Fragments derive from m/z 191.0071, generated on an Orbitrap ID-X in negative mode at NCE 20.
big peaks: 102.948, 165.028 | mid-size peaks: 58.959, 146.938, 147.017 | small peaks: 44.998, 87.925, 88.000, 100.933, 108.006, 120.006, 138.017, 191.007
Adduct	[M-H]-
Neutral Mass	192.0147
Formula	C6H3F3N2O2
